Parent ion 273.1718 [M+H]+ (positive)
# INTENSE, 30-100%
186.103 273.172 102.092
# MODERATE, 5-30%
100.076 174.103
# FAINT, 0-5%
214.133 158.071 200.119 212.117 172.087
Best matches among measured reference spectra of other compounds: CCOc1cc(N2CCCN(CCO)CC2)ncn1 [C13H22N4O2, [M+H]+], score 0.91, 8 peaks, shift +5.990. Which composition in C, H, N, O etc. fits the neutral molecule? C15H20N4O. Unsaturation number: 8. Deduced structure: OCCN1CCCN(c2cnc3ccccc3n2)CC1. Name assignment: 2-[4-(quinoxalin-2-yl)-1,4-diazepan-1-yl]ethan-1-ol. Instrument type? Bruker timsTOF Pro 2. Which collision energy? 20 eV. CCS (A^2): 161.0.
